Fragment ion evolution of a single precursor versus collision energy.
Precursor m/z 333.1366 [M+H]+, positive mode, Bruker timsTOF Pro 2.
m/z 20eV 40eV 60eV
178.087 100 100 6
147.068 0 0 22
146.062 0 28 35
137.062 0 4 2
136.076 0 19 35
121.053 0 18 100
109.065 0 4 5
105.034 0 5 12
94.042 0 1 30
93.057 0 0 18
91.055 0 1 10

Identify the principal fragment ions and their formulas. 178.087 C10H12NO2+, 146.062 C9H8NO+, 136.076 C8H10NO+, 105.034 C7H5O+, 93.057 C6H7N+, 91.055 C7H7+
Molecular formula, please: C18H21ClN2O2
Propose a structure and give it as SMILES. O=C(C)Nc1cc(CNCc2ccc(C)c(Cl)c2)ccc1OC
Any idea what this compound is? N-[5-({[(3-chloro-4-methylphenyl)methyl]amino}methyl)-2-methoxyphenyl]acetamide
